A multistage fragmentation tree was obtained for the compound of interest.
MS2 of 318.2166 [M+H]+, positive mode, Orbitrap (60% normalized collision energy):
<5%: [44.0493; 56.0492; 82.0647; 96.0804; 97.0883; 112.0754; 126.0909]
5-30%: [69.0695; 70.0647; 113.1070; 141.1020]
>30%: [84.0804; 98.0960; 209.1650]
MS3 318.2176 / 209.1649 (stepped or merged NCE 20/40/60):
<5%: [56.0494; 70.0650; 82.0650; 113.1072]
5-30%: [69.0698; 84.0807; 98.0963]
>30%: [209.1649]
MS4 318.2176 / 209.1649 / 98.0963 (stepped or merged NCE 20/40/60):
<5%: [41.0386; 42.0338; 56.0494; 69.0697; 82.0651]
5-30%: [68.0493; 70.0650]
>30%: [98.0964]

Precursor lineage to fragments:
C18H28N3O2+, minus C6H7NO gives C12H21N2O+, minus C6H9NO gives C6H12N+
{"formula": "C18H27N3O2", "smiles": "Cc1cccnc1OCC1CCN(C2CCCCNC2=O)CC1", "name": "3-(4-{[(3-methylpyridin-2-yl)oxy]methyl}piperidin-1-yl)azepan-2-one"}
